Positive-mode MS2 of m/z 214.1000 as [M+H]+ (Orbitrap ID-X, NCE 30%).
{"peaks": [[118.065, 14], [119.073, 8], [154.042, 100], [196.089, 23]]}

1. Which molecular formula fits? C11H16ClNO
2. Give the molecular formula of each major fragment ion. 196.089 C11H15ClN+; 154.042 C8H9ClN+; 119.073 C8H9N+; 118.065 C8H8N+
3. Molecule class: Benzenoids > Benzene and substituted derivatives > Halobenzenes
4. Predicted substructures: alcohol; secondary amine; benzene ring; aryl chloride
5. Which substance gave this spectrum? Clorprenaline
6. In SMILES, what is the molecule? CC(C)NCC(O)c1ccccc1Cl
